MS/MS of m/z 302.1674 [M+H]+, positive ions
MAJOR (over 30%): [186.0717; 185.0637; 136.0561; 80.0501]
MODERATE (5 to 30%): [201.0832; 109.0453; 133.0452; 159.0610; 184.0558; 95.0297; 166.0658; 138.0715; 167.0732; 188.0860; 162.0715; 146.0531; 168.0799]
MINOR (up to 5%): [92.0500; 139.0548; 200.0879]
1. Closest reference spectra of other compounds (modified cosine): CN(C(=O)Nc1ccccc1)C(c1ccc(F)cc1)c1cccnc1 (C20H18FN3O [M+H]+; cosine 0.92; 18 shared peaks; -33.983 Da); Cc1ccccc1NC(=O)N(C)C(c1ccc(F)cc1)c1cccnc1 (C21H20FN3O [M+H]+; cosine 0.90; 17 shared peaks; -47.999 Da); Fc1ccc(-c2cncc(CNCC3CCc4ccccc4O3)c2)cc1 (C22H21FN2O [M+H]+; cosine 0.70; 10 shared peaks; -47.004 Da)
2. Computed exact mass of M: 301.1590
3. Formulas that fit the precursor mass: C15H25FNO2P (-1.9 ppm), C17H20FN3O (+3.6 ppm), C13H26ClF2NO2 (-6.3 ppm); 21 CHNOPSFCl formulas within 10 ppm
4. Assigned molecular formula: C17H20FN3O
5. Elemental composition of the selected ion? C17H21FN3O+
6. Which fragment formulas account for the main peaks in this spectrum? 186.0717 C12H9FN+; 185.0637 C12H8FN+; 136.0561 C8H7FN+
7. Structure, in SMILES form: CC(C)NC(=O)N(C)C(c1ccc(F)cc1)c1cccnc1
8. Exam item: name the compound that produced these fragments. 1-[(4-fluorophenyl)(pyridin-3-yl)methyl]-1-methyl-3-(propan-2-yl)urea
9. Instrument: Bruker timsTOF Pro 2
10. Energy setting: 60 eV
11. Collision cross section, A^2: 175.9
